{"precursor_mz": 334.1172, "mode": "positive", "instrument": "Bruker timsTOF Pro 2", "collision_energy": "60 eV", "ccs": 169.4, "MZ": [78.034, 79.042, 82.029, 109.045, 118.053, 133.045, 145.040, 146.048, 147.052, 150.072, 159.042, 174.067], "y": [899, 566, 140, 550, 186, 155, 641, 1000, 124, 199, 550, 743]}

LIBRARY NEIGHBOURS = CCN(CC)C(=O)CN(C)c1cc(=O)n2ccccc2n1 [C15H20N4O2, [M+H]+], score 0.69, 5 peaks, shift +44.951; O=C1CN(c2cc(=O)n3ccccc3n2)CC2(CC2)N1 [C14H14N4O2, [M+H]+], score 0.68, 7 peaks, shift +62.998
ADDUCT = [M+H]+
CANDIDATE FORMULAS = C17H14F3N3O (+3.1 ppm), C10H25FN3O2PS2 (-3.2 ppm), C16H25Cl2NS (+4.3 ppm), C10H24ClN3O5S (-7.8 ppm); 67 CHNOPSFCl formulas within 10 ppm
FORMULA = C17H14F3N3O
GROUPS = benzene ring, pyridine, pyrimidine, trifluoromethyl
NAME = 2-[methyl({[2-(trifluoromethyl)phenyl]methyl})amino]-4H-pyrido[1,2-a]pyrimidin-4-one
SMILES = c1(C(F)(F)F)ccccc1CN(C)c1cc(=O)n2ccccc2n1
